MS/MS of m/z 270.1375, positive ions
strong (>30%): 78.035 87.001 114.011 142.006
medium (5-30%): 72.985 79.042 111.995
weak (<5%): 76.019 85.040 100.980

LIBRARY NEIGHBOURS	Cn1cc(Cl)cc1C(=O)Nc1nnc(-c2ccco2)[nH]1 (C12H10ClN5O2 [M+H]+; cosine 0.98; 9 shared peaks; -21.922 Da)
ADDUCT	[M+H]+
FORMULA	C13H20ClN3O
FRAGMENTS	142.006 C6H5ClNO+, 114.011 C5H5ClN+, 111.995 C5H3ClN+, 79.042 C5H5N+, 78.035 C5H4N+
SMILES	CCCN(C(=O)c1cc(Cl)cn1C)C1CCNC1
INSTRUMENT	Bruker timsTOF Pro 2
COLLISION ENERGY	60 eV
CCS	166.1
